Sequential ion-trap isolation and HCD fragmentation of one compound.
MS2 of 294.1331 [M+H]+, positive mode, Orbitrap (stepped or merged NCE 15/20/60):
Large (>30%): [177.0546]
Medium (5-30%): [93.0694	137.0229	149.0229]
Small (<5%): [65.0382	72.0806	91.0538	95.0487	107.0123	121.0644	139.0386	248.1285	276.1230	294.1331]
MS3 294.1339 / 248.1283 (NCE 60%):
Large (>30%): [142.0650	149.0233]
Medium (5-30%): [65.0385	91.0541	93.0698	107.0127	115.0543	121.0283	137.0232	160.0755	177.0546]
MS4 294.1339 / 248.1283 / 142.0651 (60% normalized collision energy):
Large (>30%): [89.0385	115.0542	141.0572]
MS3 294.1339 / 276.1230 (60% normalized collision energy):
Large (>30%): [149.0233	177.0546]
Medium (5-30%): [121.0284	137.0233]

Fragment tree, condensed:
C15H20NO5+, minus CH2O2 gives C14H18NO3+, minus C4H10O3 gives C10H8N+
C15H20NO5+, minus H2O gives C15H18NO4+
formula	C15H19NO5
smiles	CC(C)C(NC(=O)c1ccc2c(c1)OCCCO2)C(=O)O
